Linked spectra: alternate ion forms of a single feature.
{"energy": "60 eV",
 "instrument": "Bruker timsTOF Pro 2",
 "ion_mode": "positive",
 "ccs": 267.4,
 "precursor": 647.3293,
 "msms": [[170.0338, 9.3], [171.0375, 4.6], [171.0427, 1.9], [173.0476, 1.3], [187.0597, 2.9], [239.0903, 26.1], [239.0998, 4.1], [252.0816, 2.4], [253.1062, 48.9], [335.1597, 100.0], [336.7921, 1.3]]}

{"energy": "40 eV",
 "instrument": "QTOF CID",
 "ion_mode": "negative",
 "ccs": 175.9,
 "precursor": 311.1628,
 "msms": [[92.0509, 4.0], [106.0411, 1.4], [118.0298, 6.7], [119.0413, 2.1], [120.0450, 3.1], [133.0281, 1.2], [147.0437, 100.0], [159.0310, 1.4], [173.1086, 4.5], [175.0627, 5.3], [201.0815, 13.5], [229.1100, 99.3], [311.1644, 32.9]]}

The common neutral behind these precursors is 312.1700 from 647.3293 as [2M+Na]+, 312.1701 from 311.1628 as [M-H]-.
{"formula": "C16H20N6O", "fragments": "from the [2M+Na]+ precursor, 335.1597 C16H20N6NaO+; 253.1062 C12H14N4NaO+; 239.0903 C11H12N4NaO+; 170.0338 C9H4N3O+", "smiles": "Cn1nccc1C1CCCCN1Cc1cc(=O)n2nccc2[nH]1"}
